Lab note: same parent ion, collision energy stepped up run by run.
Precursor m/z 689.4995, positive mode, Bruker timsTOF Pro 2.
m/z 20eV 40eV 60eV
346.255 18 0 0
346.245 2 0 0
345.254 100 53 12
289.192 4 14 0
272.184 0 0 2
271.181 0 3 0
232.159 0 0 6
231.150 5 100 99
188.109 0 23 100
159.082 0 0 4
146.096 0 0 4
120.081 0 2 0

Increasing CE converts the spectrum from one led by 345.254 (C21H33N2O2+) to one led by 188.109 (C12H14NO+).
adduct	[2M+H]+
formula	C21H32N2O2
smiles	CC1(C)CC(NCc2ccc(CN3CCCC3=O)cc2)CC(C)(C)O1
